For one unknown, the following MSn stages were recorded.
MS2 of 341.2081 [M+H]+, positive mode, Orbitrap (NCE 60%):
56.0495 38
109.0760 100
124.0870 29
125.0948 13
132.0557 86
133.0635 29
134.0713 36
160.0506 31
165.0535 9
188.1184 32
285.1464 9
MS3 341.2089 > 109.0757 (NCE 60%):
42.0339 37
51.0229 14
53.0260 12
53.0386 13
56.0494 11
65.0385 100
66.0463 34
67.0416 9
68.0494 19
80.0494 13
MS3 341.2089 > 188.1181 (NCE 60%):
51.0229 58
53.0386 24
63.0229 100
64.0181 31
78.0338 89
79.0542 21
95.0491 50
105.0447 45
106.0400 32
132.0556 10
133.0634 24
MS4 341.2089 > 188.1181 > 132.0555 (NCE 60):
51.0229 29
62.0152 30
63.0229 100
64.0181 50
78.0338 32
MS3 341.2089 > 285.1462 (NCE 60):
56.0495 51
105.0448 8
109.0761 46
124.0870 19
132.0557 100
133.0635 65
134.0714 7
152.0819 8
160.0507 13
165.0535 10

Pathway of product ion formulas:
C18H25N6O+ -(C12H16N4O)-> C6H9N2+
C18H25N6O+ -(C7H11N3O)-> C11H14N3+ -(C4H8)-> C7H6N3+
C18H25N6O+ -(C4H8)-> C14H17N6O+
Formula: C18H24N6O
Smiles: CCC(C)n1ncc2c(C(=O)Nc3c(C)nn(C)c3C)cc(C)nc21
